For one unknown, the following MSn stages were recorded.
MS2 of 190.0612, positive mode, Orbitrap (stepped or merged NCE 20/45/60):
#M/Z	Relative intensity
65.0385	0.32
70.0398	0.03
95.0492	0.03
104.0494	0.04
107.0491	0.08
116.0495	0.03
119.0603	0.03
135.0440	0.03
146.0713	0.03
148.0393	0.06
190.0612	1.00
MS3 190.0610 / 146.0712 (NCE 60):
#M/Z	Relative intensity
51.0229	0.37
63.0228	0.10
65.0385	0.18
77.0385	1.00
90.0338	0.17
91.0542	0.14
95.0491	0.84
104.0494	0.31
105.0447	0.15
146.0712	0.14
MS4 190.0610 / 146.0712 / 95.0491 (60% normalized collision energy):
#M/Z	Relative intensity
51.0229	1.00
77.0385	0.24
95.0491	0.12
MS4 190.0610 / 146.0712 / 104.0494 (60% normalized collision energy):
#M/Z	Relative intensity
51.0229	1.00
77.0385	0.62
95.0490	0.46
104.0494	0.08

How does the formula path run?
C9H8N3O2+, minus CO2 gives C8H8N3+, minus CH2N2 gives C7H6N+
ADDUCT: [M+H]+
FORMULA: C9H7N3O2
SMILES: O=C(O)c1ccc(-n2cnnc2)cc1
